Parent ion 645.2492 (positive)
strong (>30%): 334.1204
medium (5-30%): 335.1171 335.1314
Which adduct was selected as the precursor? [2M+Na]+
Determine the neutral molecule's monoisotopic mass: 311.1304
Assigned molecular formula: C14H21N3O3S
Instrument: Bruker timsTOF Pro 2
Which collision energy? 40 eV
CCS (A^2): 236.9
